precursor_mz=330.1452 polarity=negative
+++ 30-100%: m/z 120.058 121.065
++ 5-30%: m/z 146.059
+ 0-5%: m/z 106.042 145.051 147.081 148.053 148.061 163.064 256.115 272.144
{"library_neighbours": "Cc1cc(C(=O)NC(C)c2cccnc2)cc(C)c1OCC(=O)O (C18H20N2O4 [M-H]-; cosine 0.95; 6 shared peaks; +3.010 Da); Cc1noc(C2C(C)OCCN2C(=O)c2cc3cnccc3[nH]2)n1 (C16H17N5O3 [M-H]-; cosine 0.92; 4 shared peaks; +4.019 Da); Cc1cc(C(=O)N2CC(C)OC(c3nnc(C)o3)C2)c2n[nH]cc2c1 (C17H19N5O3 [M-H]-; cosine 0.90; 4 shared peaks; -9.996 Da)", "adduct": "[M-H]-", "candidate_formulas": "C17H21N3O4 (-2.2 ppm), C17H24ClF2NO (+3.1 ppm), C11H26ClN3O6 (+4.4 ppm), C13H28F2NO2PS (-6.5 ppm); 45 CHNOPSFCl formulas within 10 ppm", "formula": "C17H21N3O4", "smiles": "Cc1cc(C(=O)NC(C)c2cnn(C)c2)cc(C)c1OCC(=O)O", "instrument": "Bruker timsTOF Pro 2", "collision_energy": "60 eV", "ccs": "255.5"}
